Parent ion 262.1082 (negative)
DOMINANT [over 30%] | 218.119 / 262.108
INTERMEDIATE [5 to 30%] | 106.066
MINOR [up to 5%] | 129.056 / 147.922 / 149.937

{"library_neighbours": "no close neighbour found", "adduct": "[M-H]-", "candidate_formulas": "C12H19F2NOS (-0.2 ppm), C14H17NO4 (-1.1 ppm), C7H17N7O2S (-3.7 ppm), C9H17F4NO3 (+3.9 ppm), C7H14FN7O3 (+4.8 ppm); 8 CHNOPSFCl formulas within 5 ppm", "formula": "C14H17NO4", "fragments": "218.119 C13H16NO2-, 106.066 C7H8N-", "rdbe": "7", "smiles": "c1(C)cc(NC(=O)C2CCOCC2)ccc1C(=O)O", "instrument": "Orbitrap ID-X", "collision_energy": "NCE 20%"}
